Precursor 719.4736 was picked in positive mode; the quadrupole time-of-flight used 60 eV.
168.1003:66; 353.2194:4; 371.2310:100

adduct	[2M+Na]+
formula	C20H32N2O3
fragments	371.2310 C20H32N2NaO3+, 353.2194 C20H30N2NaO2+, 168.1003 C7H15NNaO2+
groups	alcohol, urea, benzene ring
smiles	CCC(C)(C)c1ccc(CNC(=O)N(C)CC2(O)CCOCC2)cc1
